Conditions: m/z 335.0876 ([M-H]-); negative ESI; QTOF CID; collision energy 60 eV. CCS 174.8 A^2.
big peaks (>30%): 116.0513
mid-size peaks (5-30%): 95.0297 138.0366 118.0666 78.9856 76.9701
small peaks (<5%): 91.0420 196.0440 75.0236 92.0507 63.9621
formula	C16H17FN2O3S
smiles	CC(NC(=O)c1cccc(F)c1)c1ccccc1NS(C)(=O)=O
